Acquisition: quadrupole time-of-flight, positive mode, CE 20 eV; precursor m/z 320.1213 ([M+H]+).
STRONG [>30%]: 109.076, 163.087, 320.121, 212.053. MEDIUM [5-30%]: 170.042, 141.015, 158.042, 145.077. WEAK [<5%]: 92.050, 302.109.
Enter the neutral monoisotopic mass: 319.1132. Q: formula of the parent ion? C16H16F2N3O2+. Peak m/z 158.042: C7H6F2NO+. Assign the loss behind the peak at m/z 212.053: C6H8N2. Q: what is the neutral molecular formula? C16H15F2N3O2. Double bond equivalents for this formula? 10. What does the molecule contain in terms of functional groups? amide, benzene ring, pyridine, aryl fluoride. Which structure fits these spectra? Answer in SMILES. Cc1ccc(NC(=O)CCNC(=O)c2c(F)cccc2F)nc1.
